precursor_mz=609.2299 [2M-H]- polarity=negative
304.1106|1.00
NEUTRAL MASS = 305.1176
FORMULA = C15H16FN3O3
INSTRUMENT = Bruker timsTOF Pro 2
COLLISION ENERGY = 20/40/60 eV combined
CCS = 286.5
